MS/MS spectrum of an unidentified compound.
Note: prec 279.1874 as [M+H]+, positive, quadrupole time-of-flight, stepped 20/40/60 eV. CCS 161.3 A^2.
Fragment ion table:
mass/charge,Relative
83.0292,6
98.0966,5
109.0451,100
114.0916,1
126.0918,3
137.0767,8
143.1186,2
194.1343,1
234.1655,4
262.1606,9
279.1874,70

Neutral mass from [M+H]+: 279.1874 - 1.0073 = 278.1801 Da.
Searched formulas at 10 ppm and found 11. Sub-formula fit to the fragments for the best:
C16H23FN2O +2.5 ppm, 100%
C19H22N2 +6.6 ppm, 10%
C9H20F2N8 +8.0 ppm, 9%
Note: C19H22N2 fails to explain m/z 109.0451, but C16H23FN2O accounts for it as C7H6F+.
Given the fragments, C16H23FN2O is the most plausible formula (+2.5 ppm; RDBE 6).
Fragment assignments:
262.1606 C16H21FNO+, loss of ammonia (H3N)
234.1655 C15H21FN+, loss of formamide (or NH3 + CO) (CH3NO)
137.0767 C9H10F+, loss of C7H14N2O
126.0918 C7H12NO+, loss of C9H12FN
109.0451 C7H6F+, loss of C9H18N2O; fluorobenzyl
98.0966 C6H12N+, loss of C10H12FNO
Matched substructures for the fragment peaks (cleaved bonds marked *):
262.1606 *C(=O)C1CCC(C)N(CC(C)c2ccc(F)cc2)C1
234.1655 *C1CCC(C)N(CC(C)c2ccc(F)cc2)C1
137.0767 *CC(C)c1ccc(F)cc1
109.0451 *C(*)c1ccc(F)cc1
These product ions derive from c1cc(C(C)CN2CC(C(N)=O)CCC2C)ccc1F, molecular formula C16H23FN2O.
